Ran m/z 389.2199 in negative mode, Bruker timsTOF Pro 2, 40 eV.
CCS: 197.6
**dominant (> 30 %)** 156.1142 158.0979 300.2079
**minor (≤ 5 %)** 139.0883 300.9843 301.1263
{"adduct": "[M+HCOO]-", "neutral_mass": "344.2212", "candidate_formulas": "C19H28N4O2 (+1.4 ppm), C14H29ClN8 (+3.9 ppm), C13H30F2N4O4 (-5.3 ppm); 24 CHNOPSFCl formulas within 10 ppm", "formula": "C19H28N4O2", "groups": "urea; benzene ring; piperidine", "smiles": "NC(=O)NCC1CCCN(C(=O)NC2CCCCc3ccccc32)C1", "name": "3-[(carbamoylamino)methyl]-N-{6,7,8,9-tetrahydro-5H-benzo[7]annulen-5-yl}piperidine-1-carboxamide"}
